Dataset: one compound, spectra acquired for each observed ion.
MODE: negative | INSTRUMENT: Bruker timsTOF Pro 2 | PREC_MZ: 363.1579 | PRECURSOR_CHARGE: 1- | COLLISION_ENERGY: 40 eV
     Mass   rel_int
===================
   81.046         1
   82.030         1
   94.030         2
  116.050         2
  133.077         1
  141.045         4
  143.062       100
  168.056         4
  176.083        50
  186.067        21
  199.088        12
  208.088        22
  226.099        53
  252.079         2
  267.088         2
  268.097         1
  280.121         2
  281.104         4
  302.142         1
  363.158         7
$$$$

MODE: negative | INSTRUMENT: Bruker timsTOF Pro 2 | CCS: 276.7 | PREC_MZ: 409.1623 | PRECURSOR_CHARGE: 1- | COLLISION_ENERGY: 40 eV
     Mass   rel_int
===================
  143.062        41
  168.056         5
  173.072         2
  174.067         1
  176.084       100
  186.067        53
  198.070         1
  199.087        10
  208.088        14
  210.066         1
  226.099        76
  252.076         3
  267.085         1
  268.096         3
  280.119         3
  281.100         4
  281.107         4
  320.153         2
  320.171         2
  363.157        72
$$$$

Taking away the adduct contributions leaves 364.1652 from 363.1579 as [M-H]-, 364.1641 from 409.1623 as [M+HCOO]-.
Formula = C19H20N6O2
Fragments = from the [M+HCOO]- precursor, 363.157 C19H19N6O2-, 226.099 C13H12N3O-, 186.067 C10H8N3O-, 176.084 C9H10N3O-, 143.062 C9H7N2-
Smiles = C1CC(NC(=O)c2ccc(-n3cccn3)cc2)C(c2ccnn2C)NC1=O
